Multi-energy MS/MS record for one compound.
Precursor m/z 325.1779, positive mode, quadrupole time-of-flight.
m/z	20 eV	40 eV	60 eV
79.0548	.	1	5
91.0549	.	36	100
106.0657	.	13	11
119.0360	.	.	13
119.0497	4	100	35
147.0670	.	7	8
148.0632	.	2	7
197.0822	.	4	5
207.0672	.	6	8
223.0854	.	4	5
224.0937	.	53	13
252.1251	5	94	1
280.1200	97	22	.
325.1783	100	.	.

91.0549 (C7H7+) becomes the base peak at high energy, while 325.1783 (C17H21N6O+) holds that role at low energy.
Adduct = [M+H]+
Fragments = 280.1200 C15H14N5O+, 252.1251 C14H14N5+, 224.0937 C12H10N5+, 119.0497 C8H7O+, 119.0360 C5H3N4+, 106.0657 C7H8N+, 91.0549 C7H7+
Formula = C17H20N6O
Smiles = CCn1cnc2c(NCc3cccc(C(=O)N(C)C)c3)ncnc21
